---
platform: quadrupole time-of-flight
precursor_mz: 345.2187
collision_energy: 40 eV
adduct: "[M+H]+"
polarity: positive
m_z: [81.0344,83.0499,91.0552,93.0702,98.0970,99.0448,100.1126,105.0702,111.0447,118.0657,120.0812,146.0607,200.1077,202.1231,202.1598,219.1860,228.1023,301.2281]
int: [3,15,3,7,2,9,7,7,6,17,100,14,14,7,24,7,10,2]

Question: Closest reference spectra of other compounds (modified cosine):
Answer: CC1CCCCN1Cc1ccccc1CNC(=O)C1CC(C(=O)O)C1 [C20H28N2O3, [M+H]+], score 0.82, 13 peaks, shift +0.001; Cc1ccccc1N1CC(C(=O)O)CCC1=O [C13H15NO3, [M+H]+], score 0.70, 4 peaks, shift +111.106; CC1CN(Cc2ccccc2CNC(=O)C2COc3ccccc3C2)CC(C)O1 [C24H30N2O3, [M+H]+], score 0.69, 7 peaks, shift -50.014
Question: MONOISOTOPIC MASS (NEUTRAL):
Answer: 344.2100
Question: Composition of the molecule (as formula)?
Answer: C20H28N2O3
Question: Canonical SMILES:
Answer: CC1CCCCN1Cc1ccccc1CNC(=O)C1(C(=O)O)CCC1
